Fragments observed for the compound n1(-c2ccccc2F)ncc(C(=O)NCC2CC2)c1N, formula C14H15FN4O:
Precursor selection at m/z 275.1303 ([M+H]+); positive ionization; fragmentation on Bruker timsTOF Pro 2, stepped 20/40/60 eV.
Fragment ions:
83.029	0.04
95.029	0.05 (C6H4F+)
110.040	0.03
122.040	0.05
124.056	0.04
129.045	0.04
134.041	0.08
137.052	0.12
149.051	0.09
161.052	0.09 (C9H6FN2+)
162.036	0.12
176.063	0.05 (C9H7FN3+)
178.078	0.08 (C9H9FN3+)
203.073	0.03 (C10H8FN4+)
204.058	0.22 (C10H7FN3O+)
275.131	1.00 (C14H16FN4O+)
Ion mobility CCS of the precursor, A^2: 165.6
